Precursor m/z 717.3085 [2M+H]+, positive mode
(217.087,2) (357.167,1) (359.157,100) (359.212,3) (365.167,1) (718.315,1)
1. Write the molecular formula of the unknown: C20H20F2N2O2
2. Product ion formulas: 359.157 C20H21F2N2O2+
3. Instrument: Bruker timsTOF Pro 2
4. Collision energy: 20 eV
5. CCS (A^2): 266.3
